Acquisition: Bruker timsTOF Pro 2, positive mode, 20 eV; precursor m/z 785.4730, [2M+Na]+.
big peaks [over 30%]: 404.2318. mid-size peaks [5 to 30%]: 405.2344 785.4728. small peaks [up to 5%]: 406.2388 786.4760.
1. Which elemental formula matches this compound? C23H31N3O2
